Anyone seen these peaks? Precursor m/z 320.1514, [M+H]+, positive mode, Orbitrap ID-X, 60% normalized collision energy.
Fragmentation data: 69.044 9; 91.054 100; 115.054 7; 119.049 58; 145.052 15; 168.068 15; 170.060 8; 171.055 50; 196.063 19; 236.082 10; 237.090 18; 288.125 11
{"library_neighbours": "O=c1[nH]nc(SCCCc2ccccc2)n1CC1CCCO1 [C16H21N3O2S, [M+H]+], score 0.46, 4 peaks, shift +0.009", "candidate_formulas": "C12H22ClF4N3 (+0.9 ppm), C18H17N5O (+2.5 ppm), C10H18F5N5O (+3.0 ppm), C10H21F4N5S (-3.9 ppm), C18H25NS2 (+4.0 ppm); 18 CHNOPSFCl formulas within 5 ppm", "formula": "C18H17N5O", "precursor_ion": "C18H18N5O+", "fragments": "288.125 C17H14N5+; 237.090 C14H11N3O+; 236.082 C14H10N3O+; 91.054 C7H7+; 69.044 C3H5N2+", "name": "7-(1H-imidazol-1-yl)-3-(2-methoxyphenyl)-2,5-dimethylpyrazolo[1,5-a]pyrimidine", "smiles": "COc1ccccc1-c1c(C)nn2c(-n3ccnc3)cc(C)nc12"}
